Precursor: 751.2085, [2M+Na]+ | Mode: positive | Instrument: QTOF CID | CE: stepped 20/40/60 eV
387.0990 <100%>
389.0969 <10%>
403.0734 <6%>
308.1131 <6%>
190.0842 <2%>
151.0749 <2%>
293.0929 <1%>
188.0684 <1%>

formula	C17H20N2O5S
rdbe	9
smiles	COc1ccc(CNC(=O)c2ccccc2NS(C)(=O)=O)cc1OC
name	N-[(3,4-dimethoxyphenyl)methyl]-2-methanesulfonamidobenzamide
